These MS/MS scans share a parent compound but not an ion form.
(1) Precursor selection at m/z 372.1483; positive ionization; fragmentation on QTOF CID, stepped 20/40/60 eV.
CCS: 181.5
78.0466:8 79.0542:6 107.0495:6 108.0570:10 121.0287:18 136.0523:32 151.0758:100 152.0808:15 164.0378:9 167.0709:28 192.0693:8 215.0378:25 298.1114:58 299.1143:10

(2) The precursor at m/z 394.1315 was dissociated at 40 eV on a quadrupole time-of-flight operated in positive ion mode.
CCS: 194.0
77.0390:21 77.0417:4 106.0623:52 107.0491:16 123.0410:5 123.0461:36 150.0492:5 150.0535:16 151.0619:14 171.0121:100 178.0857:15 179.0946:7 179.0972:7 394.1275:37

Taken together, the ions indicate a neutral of 371.1410 from 372.1483 as [M+H]+, 371.1423 from 394.1315 as [M+Na]+.
Question: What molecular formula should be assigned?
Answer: C17H25NO6S
Question: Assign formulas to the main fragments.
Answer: from the [M+H]+ precursor, 298.1114 C14H20NO4S+, 215.0378 C9H11O4S+, 151.0758 C9H11O2+, 136.0523 C8H8O2+, 121.0287 C7H5O2+
Question: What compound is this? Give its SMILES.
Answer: CCOC(=O)C1CCCCN1S(=O)(=O)c1cc(OC)c(OC)cc1C
